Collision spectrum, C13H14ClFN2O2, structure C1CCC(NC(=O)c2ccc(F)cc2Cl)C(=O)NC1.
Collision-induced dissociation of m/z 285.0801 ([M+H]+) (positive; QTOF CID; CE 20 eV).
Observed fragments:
strong (>30%): 156.986 [C7H3ClFO+] 267.070 [C13H13ClFN2O+] 285.081 [C13H15ClFN2O2+]
medium (5-30%): 84.081 [C5H10N+] 112.076 [C6H10NO+] 156.001 [C7H4ClFN+]
weak (<5%): 70.065 [C4H8N+]
CCS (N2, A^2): 158.7
